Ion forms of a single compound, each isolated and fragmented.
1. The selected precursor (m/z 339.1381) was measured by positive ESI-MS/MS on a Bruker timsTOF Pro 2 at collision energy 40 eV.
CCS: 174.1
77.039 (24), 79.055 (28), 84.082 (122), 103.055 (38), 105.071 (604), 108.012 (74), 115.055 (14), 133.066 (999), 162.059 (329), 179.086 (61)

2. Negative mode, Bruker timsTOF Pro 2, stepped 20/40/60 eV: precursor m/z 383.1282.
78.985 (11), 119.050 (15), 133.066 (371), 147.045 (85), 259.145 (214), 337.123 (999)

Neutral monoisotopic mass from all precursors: 338.1308 from 339.1381 as [M+H]+; 338.1300 from 383.1282 as [M+HCOO]-.
Formula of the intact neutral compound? C16H22N2O4S
Assigned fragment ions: from the [M+HCOO]- precursor, 337.123 C16H21N2O4S-, 259.145 C15H19N2O2-, 147.045 C9H7O2-, 133.066 C9H9O-
Connectivity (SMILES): O=S(C)(=O)N1CCC(NC(=O)C2COc3ccccc3C2)CC1
